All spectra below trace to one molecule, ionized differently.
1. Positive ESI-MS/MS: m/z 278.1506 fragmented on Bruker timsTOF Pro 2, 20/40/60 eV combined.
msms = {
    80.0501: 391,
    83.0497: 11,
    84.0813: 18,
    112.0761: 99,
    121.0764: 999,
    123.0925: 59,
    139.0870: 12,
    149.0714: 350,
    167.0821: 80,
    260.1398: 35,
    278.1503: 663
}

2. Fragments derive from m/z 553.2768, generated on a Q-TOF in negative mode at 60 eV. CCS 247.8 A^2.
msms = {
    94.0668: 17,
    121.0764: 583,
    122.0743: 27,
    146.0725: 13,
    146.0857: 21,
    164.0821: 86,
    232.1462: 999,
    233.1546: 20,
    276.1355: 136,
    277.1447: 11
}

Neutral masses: 277.1433 from 278.1506 as [M+H]+; 277.1420 from 553.2768 as [2M-H]-.
{"formula": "C14H19N3O3", "fragments": "from the [2M-H]- precursor, 276.1355 C14H18N3O3-; 232.1462 C13H18N3O-; 164.0821 C8H10N3O-; 121.0764 C7H9N2-", "smiles": "Cc1nc(C)c(C(=O)N2CC(C)C(C(=O)O)C2)nc1C", "name": "rac-(3R,4R)-4-methyl-1-(3,5,6-trimethylpyrazine-2-carbonyl)pyrrolidine-3-carboxylic acid"}
